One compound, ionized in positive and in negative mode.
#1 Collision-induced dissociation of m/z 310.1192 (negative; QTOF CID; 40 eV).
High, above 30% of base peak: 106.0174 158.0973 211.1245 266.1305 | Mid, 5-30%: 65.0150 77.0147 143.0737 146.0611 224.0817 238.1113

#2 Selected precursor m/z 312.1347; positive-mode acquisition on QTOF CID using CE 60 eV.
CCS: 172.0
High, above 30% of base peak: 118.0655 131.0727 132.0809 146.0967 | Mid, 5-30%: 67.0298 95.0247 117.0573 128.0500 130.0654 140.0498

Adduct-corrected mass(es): 311.1265 from 310.1192 as [M-H]-; 311.1274 from 312.1347 as [M+H]+.
{"formula": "C17H17N3O3", "fragments": "from the [M-H]- precursor, 266.1305 C16H16N3O-, 158.0973 C11H12N-, 146.0611 C9H8NO-, 143.0737 C10H9N-, 106.0174 C5H2N2O-", "smiles": "c1(C(=O)O)cnc(C(=O)N2CCCC(C)c3ccccc32)cn1"}
